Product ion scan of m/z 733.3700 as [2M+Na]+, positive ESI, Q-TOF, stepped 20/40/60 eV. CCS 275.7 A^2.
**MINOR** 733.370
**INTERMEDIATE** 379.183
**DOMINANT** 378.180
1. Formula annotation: C20H25N3O3
2. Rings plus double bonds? 10
